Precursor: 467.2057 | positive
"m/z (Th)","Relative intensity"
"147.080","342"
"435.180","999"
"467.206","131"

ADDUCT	[M+H]+
NEUTRAL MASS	466.1992
CANDIDATE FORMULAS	C20H39Cl2F2O3P (+0.5 ppm), C27H30O7 (-1.6 ppm), C23H35ClN4S2 (-1.6 ppm), C25H30ClF3N2O (-3.1 ppm), C28H26N4O3 (-4.4 ppm); 117 CHNOPSFCl formulas within 5 ppm
FORMULA	C27H30O7
PRECURSOR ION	C27H31O7+
NEUTRAL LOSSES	CH4O (methanol) to 435.180
NP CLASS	Terpenoids; Triterpenoids
NAME	Nimbolide
SMILES	COC(=O)CC1C2(C)C3=C(C)C(c4ccoc4)CC3OC2C2OC(=O)C3(C)C=CC(=O)C1(C)C23
INSTRUMENT	Orbitrap ID-X
COLLISION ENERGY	NCE 15
